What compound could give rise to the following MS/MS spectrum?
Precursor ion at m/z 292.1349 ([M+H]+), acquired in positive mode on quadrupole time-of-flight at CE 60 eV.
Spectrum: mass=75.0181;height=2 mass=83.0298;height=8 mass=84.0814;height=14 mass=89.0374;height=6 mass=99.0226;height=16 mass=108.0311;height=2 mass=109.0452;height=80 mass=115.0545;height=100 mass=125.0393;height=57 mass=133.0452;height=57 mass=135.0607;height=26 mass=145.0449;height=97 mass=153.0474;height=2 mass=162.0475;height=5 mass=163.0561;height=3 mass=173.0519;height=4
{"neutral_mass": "291.1271", "precursor_ion": "C16H19FNO3+", "fragments": "145.0449 C10H6F+; 135.0607 C9H8F+; 133.0452 C9H6F+; 115.0545 C9H7+; 109.0452 C7H6F+; 99.0226 C8H3+; 89.0374 C7H5+; 84.0814 C5H10N+", "diagnostic_ions": "109.0452 = fluorobenzyl", "formula": "C16H18FNO3", "rdbe": "8", "groups": "carboxylic acid; amide; benzene ring; pyrrolidine; aryl fluoride", "smiles": "CC1(C(=O)O)CCN(C(=O)C2CC2c2cccc(F)c2)C1"}
